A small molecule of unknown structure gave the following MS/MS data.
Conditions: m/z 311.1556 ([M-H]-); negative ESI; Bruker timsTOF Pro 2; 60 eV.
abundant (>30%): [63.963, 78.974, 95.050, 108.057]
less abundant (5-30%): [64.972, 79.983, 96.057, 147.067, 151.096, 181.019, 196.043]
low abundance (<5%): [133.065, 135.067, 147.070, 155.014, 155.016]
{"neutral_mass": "312.1620", "precursor_ion": "C14H23N4O2S-", "fragments": "181.019 C6H5N4OS-; 155.016 C7H7O2S-; 108.057 C5H6N3-; 96.057 C4H6N3-; 79.983 H2NO2S-; 78.974 HNO2S-; 64.972 HO2S-; 63.963 O2S-", "formula": "C14H24N4O2S", "rdbe": "5", "groups": "sulfonamide", "smiles": "Cc1nnc2n1CC(NS(=O)(=O)CC1CCCCC1)CC2"}
